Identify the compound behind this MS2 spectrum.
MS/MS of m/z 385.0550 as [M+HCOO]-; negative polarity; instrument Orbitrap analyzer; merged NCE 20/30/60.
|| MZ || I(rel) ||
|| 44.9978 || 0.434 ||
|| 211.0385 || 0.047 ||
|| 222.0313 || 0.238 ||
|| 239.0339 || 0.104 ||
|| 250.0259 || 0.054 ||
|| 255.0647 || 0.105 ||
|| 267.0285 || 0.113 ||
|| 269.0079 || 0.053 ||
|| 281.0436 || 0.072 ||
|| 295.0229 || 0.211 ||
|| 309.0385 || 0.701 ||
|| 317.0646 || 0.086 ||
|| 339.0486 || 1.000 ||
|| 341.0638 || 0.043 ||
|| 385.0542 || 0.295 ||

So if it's [M+HCOO]-, the molecule itself is 385.0550 - 44.9982 = 340.0568 Da.
Q: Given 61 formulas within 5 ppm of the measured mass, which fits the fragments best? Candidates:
C12H13N4O6P -1.4 ppm, 100%
C12H13FN6OS2 -2.4 ppm, 100%
C18H12O7 -4.4 ppm, 100%
Rather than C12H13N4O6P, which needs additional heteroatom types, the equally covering C18H12O7 is selected (-4.4 ppm, RDBE 13).
Interpretation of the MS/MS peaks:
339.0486 C18H11O7-, loss of formic acid from the adduct (CH2O2)
309.0385 C17H9O6-, loss of C2H4O3
295.0229 C16H7O6-, loss of C3H6O3
267.0285 C15H7O5-, loss of C4H6O4
255.0647 C15H11O4-, loss of C4H2O5
222.0313 C14H6O3-, loss of C5H7O6
44.9978 CHO2-, loss of C18H12O7
What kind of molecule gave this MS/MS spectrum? Organoheterocyclic compounds > Benzopyrans > 1-benzopyrans
The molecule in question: Austocystin I (C18H12O7), SMILES COc1c2c(cc3oc4cccc(O)c4c(=O)c13)OC1OC=CC21O.
